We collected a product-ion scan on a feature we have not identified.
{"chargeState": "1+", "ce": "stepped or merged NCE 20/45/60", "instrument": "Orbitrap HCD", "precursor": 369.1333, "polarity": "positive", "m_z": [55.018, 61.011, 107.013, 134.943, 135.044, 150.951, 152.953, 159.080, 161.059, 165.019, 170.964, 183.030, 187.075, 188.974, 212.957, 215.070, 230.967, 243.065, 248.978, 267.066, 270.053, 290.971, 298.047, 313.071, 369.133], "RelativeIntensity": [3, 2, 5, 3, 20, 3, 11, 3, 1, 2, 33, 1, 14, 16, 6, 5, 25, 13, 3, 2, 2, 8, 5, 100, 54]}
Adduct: [M+H]+
Formula: C21H20O6
Smiles: COc1ccc(-c2oc3c4c(cc(O)c3c(=O)c2O)OC(C)(C)CC4)cc1
Name: Anhydroicaritin
Reported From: Epimedium brevicornu
